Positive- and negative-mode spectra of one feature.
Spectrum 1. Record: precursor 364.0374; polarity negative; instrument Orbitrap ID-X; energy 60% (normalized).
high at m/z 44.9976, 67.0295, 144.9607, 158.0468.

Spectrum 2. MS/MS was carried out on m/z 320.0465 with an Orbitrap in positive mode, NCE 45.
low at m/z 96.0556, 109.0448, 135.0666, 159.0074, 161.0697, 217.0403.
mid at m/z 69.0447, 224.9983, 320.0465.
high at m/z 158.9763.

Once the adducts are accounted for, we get 319.0392 from 364.0374 as [M+HCOO]-; 319.0392 from 320.0465 as [M+H]+.
Question: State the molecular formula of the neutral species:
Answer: C14H11Cl2N5
Question: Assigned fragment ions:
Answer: from the [M+HCOO]- precursor, 158.0468 C7H4N5-, 67.0295 C3H3N2-
Question: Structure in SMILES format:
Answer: Clc1ccc(CNc2cc(-n3ccnc3)ncn2)c(Cl)c1
